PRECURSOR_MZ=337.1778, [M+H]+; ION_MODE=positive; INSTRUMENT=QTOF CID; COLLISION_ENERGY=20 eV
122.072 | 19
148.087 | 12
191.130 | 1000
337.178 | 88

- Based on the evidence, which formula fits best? C18H20N6O
- SMILES: CC(c1nc2ccccc2c(=O)[nH]1)N1CCN(c2ncccn2)CC1
